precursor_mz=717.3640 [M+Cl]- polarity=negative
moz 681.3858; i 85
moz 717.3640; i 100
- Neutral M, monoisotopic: 682.3928
- Identify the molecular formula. C36H58O12
- Top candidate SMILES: CC1(C)CCC2(C(=O)O)C(O)CC3(C)C(=CCC4C5(C)CC(O)C(OC6OC(CO)C(O)C(O)C6O)C(CO)(CO)C5CCC43C)C2C1
- Instrument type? Orbitrap ID-X
- CE: NCE 20%
